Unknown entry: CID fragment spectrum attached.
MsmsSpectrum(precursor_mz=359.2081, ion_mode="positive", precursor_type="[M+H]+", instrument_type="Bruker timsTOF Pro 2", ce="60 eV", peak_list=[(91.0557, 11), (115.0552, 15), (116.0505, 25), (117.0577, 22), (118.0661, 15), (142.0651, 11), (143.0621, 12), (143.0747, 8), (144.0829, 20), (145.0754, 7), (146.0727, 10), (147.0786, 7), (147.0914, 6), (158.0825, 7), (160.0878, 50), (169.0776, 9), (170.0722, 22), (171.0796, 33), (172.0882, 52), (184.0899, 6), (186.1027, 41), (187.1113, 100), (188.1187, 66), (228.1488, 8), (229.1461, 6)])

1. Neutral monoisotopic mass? 358.2005
2. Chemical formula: C19H26N4O3
3. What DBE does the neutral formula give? 9
4. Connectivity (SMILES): n1(C)nc(C)c2c(C(=O)N3CC(CO)C(OCC)C3)cc(C3CC3)nc21
